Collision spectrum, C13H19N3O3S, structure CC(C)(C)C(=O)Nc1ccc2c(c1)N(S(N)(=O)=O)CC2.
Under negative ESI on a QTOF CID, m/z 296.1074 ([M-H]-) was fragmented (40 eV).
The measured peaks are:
Dominant (over 30%): 77.9649 [NO2S-], 217.1350 [C13H17N2O-] | Intermediate (5 to 30%): 78.9725 [HNO2S-], 215.1179 [C13H15N2O-] | Minor (up to 5%): 79.9825 [H2NO2S-], 117.0472
